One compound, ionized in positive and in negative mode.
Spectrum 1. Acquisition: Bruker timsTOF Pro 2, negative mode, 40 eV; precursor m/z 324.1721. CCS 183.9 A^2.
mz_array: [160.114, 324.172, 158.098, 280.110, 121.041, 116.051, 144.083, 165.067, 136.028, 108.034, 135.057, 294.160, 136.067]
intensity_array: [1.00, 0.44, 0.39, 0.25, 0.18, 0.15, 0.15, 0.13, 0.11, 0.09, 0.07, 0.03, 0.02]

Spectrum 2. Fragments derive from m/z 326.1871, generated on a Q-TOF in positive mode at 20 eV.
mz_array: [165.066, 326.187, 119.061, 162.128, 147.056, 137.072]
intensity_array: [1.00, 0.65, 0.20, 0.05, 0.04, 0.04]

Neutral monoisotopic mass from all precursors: 325.1794 from 324.1721 as [M-H]-, 325.1798 from 326.1871 as [M+H]+.
1. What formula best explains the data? C19H23N3O2
2. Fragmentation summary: from the [M+H]+ precursor, 165.066 C8H9N2O2+; 162.128 C11H16N+; 147.056 C8H7N2O+; 137.072 C7H9N2O+; 119.061 C7H7N2+
3. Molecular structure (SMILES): CC(C)C1CN(C(=O)c2c[nH]nc2C2CCOC2)c2ccccc21
